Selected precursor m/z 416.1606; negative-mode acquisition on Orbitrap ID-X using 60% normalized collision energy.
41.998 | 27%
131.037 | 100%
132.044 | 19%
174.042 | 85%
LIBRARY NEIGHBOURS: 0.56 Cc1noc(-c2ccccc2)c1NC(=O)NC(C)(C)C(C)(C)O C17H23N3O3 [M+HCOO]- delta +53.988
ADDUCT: [M-H]-
FORMULA: C24H23N3O4
PRECURSOR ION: C24H22N3O4-
FRAGMENTS: 174.042 C9H6N2O2-; 132.044 C8H6NO-; 131.037 C8H5NO-; 41.998 CNO-
DIAGNOSTIC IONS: 41.998 = cyanate
SMILES: COc1ccc2cc(C(=O)NC(Cc3ccccc3)C(=O)NCc3ccco3)[nH]c2c1
